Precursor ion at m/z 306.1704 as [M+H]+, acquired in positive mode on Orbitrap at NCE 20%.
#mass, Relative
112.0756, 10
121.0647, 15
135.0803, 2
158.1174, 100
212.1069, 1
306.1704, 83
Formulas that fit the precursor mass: C10H23N7O2S (-0.9 ppm), C17H23NO4 (+1.4 ppm), C15H25F2NOS (+2.1 ppm), C12H24ClN5O2 (+4.2 ppm), C11H24N5O3P (+4.7 ppm); 8 CHNOPSFCl formulas within 5 ppm. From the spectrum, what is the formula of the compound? C17H23NO4. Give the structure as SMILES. CCOC(=O)C1CCN(C(=O)Cc2ccc(OC)cc2)CC1.
